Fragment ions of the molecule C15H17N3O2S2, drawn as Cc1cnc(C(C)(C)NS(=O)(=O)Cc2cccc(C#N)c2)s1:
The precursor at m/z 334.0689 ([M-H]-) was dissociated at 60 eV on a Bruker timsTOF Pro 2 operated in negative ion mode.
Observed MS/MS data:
strong (>30%): 63.963 81.975 98.007
medium (5-30%): 64.018 77.965 102.035 116.052 141.046
CCS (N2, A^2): 175.8
